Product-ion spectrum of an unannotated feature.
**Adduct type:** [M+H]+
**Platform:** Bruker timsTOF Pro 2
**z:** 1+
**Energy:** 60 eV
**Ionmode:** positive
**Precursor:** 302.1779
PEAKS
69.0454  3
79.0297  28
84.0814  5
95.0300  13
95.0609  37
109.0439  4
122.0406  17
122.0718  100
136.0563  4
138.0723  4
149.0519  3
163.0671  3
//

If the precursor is [M+H]+, then M = 302.1779 - 1.0073 = 301.1706 Da.
Got 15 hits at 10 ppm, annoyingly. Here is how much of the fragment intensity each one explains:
C16H20FN5 +1.2 ppm, 98%
C13H21F2N5O -2.6 ppm, 97%
C15H25ClFN3 -4.9 ppm, 86%
Top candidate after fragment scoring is C16H20FN5 at +1.2 ppm with RDBE 9.
Assign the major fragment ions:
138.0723 C8H9FN+, loss of C8H12N4
136.0563 C8H7FN+, loss of C8H14N4
122.0718 C6H8N3+, loss of C10H13FN2
122.0406 C7H5FN+, loss of C9H16N4
109.0439 C7H6F+, loss of C9H15N5; fluorobenzyl
95.0609 C5H7N2+, loss of C11H14FN3
95.0300 C6H4F+, loss of C10H17N5
84.0814 C5H10N+, loss of C11H11FN4
79.0297 C4H3N2+, loss of C12H18FN3
So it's C1CN(CCNc2cnccn2)CCN1c1ccc(F)cc1, which fits C16H20FN5.
